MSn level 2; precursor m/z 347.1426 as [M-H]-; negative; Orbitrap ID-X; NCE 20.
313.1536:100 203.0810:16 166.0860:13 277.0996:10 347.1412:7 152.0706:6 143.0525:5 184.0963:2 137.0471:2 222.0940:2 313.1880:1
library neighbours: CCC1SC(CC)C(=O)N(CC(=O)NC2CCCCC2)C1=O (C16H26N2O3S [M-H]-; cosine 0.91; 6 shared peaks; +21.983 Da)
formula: C18H24N2O3S
precursor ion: C18H23N2O3S-
fragments: 313.1536 C18H21N2O3-, 203.0810 C11H11N2O2-, 166.0860 C9H12NO2-
neutral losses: H2S (hydrogen sulfide) to 313.1536
smiles: CCC1SC(CC)C(=O)N(CC(=O)Nc2cccc(C)c2C)C1=O
